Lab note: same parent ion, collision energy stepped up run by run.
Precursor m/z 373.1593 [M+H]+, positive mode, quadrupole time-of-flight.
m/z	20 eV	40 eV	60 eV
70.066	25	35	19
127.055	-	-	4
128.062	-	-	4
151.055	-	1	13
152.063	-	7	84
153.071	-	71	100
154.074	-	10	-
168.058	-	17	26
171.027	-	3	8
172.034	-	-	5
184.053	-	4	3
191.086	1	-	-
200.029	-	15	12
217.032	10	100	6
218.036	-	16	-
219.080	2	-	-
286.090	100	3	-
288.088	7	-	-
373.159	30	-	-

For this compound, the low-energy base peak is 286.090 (C16H16NO2S+) and the high-energy base peak is 153.071 (C12H9+).
FRAGMENTS: 286.090 C16H16NO2S+; 217.032 C12H9O2S+; 200.029 C12H8OS+; 153.071 C12H9+; 152.063 C12H8+; 151.055 C12H7+; 70.066 C4H8N+
FORMULA: C20H24N2O3S
SMILES: CCCNC(=O)C1CCCN1S(=O)(=O)c1ccccc1-c1ccccc1
NAME: 1-{[1,1'-biphenyl]-2-sulfonyl}-N-propylpyrrolidine-2-carboxamide
